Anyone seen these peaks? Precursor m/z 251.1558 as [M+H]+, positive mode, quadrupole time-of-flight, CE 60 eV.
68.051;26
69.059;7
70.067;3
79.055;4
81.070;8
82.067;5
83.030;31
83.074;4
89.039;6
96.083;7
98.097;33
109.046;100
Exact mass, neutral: 250.1481. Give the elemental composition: C14H19FN2O. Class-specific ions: 109.046 = fluorobenzyl, 70.067 = pyrrolinium (proline/pyrrolidine immonium). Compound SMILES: CCC1(C(=O)NCc2ccc(F)cc2)CCNC1.
